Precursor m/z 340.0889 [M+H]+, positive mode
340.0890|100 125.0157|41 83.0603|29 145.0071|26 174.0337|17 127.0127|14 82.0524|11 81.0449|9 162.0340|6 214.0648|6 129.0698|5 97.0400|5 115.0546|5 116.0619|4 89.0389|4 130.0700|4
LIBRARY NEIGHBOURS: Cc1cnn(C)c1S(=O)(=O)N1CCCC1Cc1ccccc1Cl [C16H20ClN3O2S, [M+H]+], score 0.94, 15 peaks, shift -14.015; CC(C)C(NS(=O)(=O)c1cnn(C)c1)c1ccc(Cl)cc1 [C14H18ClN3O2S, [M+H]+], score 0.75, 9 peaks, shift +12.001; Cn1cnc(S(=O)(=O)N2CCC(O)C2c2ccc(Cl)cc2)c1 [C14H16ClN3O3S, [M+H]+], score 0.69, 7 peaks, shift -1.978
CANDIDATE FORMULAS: C15H18ClN3O2S (+2.4 ppm), C13H23ClNO3PS (-2.5 ppm), C11H18ClN3O7 (-5.0 ppm), C16H13N5O2S (+7.7 ppm), C8H19ClFN3O8 (-8.4 ppm); 91 CHNOPSFCl formulas within 10 ppm
FORMULA: C15H18ClN3O2S
SMILES: Cn1nccc1S(=O)(=O)N1CCCC1Cc1ccccc1Cl
INSTRUMENT: Bruker timsTOF Pro 2
COLLISION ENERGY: 20/40/60 eV combined
CCS: 168.1
